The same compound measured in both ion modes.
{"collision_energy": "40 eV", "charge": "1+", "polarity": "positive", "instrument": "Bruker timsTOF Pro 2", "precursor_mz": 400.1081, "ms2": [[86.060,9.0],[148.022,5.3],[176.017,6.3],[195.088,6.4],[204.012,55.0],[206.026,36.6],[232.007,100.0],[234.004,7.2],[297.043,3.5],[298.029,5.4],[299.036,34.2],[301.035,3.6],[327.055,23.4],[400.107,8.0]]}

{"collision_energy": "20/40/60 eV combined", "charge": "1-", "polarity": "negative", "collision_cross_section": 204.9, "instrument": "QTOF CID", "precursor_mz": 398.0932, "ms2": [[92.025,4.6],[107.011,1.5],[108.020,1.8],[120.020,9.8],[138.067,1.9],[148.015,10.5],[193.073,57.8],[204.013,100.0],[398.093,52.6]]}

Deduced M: 399.1008 from 400.1081 as [M+H]+, 399.1005 from 398.0932 as [M-H]-.
Formula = C18H17N5O4S
Fragments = from the [M+H]+ precursor, 327.055 C15H11N4O3S+, 232.007 C11H6NO3S+, 206.026 C10H8NO2S+, 204.012 C10H6NO2S+, 86.060 C4H8NO+
Smiles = c12ccc(-c3ncc(C(=O)Nc4cnn(CC(=O)N(C)C)c4)s3)cc1OCO2
